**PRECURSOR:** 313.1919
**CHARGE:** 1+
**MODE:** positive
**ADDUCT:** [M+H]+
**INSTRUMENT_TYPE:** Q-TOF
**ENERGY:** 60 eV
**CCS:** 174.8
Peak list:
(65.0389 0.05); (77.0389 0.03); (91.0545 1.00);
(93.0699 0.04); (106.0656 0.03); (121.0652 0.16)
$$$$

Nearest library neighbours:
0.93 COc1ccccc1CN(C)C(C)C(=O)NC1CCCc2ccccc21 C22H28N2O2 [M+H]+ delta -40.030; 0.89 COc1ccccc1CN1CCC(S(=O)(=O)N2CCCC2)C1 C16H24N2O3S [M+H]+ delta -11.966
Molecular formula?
C19H24N2O2
Top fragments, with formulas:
121.0652 C8H9O+; 93.0699 C7H9+; 91.0545 C7H7+; 77.0389 C6H5+; 65.0389 C5H5+
Rings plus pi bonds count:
9
Identify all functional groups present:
amide; methoxy; aniline nitrogen; benzene ring
Give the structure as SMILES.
CCN(CC)C(=O)c1cccc(NCc2ccccc2OC)c1
